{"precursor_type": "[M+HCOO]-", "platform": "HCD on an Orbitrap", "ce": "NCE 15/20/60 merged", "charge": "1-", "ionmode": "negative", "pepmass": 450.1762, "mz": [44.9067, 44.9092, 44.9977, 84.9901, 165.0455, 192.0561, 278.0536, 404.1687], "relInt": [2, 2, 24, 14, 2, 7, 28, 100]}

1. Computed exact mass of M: 405.1776
2. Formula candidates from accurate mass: C20H22F3N5O (+0.9 ppm), C19H29F2NO4S (-1.3 ppm), C13H29ClFN5O6 (-2.6 ppm), C17H35Cl2FNO2P (+3.3 ppm), C18H28FNO8 (-4.7 ppm); 55 CHNOPSFCl formulas within 5 ppm
3. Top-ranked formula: C20H22F3N5O
4. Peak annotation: 404.1687 C20H21F3N5O-, 192.0561 C12H6N3-, 84.9901 CF3O-
5. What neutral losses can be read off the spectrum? CH2O2 (formic acid from the adduct) to 404.1687
6. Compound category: Azoles / Imidazoles
7. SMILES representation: O(c1cccc(-c2cnc3ccc(NCC4CCN(C)CC4)nn23)c1)C(F)(F)F
